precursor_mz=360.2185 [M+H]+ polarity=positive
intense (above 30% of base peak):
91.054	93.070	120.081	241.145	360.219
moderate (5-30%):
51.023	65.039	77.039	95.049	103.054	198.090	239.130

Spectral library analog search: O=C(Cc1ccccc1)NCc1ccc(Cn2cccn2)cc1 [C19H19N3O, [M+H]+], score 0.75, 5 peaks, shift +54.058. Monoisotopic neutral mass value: 359.2110. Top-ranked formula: C22H25N5. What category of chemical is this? Organoheterocyclic compounds > Quinolines and derivatives > Imidazoquinolines. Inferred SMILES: CCCCc1nc2c(N)nc3ccccc3c2n1Cc1ccc(CN)cc1. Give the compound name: TLR7/8 agonist 1. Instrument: Orbitrap ID-X, MSn scans merged into one pseudo-MS2. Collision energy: NCE 20/40/45/60 merged.
